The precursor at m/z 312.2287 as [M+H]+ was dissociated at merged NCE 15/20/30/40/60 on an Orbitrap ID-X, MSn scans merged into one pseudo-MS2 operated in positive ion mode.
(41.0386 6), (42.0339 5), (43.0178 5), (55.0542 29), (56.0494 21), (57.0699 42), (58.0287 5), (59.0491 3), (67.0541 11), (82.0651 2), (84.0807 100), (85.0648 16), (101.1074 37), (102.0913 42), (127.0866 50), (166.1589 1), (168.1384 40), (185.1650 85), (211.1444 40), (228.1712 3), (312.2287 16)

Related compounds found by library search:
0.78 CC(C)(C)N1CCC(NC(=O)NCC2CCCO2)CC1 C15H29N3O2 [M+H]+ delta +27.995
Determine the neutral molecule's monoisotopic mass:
311.2209
Formulas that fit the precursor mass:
C16H29N3O3 (+1.7 ppm), C13H30FN3O4 (-2.0 ppm), C14H31F2N3S (+2.4 ppm); 5 CHNOPSFCl formulas within 5 ppm
Best-fit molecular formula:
C16H29N3O3
Top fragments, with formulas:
185.1650 C10H21N2O+, 127.0866 C6H11N2O+, 84.0807 C5H10N+
Are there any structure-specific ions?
84.0807 = tetrahydropyridinium (piperidine type); 57.0699 = butyl cation
Q: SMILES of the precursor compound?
CC(C)CC(=O)N1CCC(NC(=O)NC2CCOCC2)CC1
